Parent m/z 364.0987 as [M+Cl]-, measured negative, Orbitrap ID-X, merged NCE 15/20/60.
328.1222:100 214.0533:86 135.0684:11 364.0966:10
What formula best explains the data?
C15H23NO5S
What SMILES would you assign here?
COc1cc(C)c(C)cc1S(=O)(=O)NCC1(O)CCOCC1
